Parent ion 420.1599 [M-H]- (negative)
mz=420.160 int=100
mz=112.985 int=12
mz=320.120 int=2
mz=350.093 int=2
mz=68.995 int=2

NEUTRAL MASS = 421.1671
CANDIDATE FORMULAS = C20H27N3O5S (+0.1 ppm), C28H23NO3 (-1.5 ppm), C12H31N5O7S2 (+1.6 ppm), C15H27F4N3O4S (+3.2 ppm), C17H25F6NO4 (-3.8 ppm); 73 CHNOPSFCl formulas within 5 ppm
FORMULA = C20H27N3O5S
SMILES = CCc1noc(NC(C)=O)c1-c1ccc(OC)c(S(=O)(=O)N2CCC(C)CC2)c1
NAME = N-(3-ETHYL-4-{4-METHOXY-3-[(4-METHYLPIPERIDIN-1-YL)SULFONYL]PHENYL}-1,2-OXAZOL-5-YL)ACETAMIDE
INSTRUMENT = Orbitrap ID-X
COLLISION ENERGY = NCE 20
